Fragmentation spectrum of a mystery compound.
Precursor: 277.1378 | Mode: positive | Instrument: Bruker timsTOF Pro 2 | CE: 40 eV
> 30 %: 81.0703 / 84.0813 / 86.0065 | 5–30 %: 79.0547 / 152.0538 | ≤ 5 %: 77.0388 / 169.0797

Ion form [M+H]+; neutral M computed as 277.1378 - 1.0073 = 276.1305.
Of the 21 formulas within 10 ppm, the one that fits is C15H20N2OS (+3.2 ppm, RDBE 7).
Fragment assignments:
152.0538 C8H10NS+, loss of C7H11NO
86.0065 C3H4NS+, loss of C12H17NO
84.0813 C5H10N+, loss of C10H11NOS; tetrahydropyridinium (piperidine type)
81.0703 C6H9+, loss of C9H12N2OS
79.0547 C6H7+, loss of C9H14N2OS
Structure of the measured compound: 1-(cyclohex-3-ene-1-carbonyl)-2-(1,3-thiazol-2-yl)piperidine, C15H20N2OS, O=C(C1CC=CCC1)N1CCCCC1c1nccs1.
